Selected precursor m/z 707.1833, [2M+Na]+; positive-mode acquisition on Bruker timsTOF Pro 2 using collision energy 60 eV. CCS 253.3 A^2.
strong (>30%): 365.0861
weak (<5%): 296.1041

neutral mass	342.0962
formula	C14H16F2N4O2S
rdbe	8
